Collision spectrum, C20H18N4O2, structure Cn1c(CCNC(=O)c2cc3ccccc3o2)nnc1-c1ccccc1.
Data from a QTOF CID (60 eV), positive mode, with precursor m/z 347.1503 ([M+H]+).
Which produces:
68.050; 0.03
77.039; 0.04 "C6H5+"
89.039; 0.09 "C7H5+"
104.050; 0.09
118.066; 0.36 "C8H8N+"
133.078; 0.02
145.029; 0.12 "C9H5O2+"
172.087; 0.05 "C10H10N3+"
186.103; 1.00 "C11H12N3+"
Collision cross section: 190.4
